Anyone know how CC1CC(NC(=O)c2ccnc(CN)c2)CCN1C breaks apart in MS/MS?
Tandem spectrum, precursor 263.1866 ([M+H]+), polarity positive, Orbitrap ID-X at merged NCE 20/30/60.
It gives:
44.0494 24
55.0540 13
58.0649 5
69.0696 11
81.0697 6
96.0806 7
110.0963 26
112.1120 64
135.0553 5
152.0818 7
232.1446 12
263.1867 100
